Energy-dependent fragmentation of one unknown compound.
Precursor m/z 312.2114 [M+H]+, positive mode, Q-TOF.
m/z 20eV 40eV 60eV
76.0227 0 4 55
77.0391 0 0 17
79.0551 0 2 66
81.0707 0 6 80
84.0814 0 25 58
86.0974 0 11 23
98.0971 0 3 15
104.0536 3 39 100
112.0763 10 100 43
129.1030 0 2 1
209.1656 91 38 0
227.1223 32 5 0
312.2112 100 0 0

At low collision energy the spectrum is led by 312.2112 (C16H30N3OS+); at high energy, 104.0536 (C4H10NS+) takes over.
{"fragments": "227.1223 C11H19N2OS+; 209.1656 C12H21N2O+; 112.0763 C6H10NO+; 104.0536 C4H10NS+; 98.0971 C6H12N+; 86.0974 C5H12N+; 84.0814 C5H10N+; 81.0707 C6H9+", "formula": "C16H29N3OS", "smiles": "S1CCN(C2(CNC(=O)N(C)C3CCC3)CCCC2)CC1"}
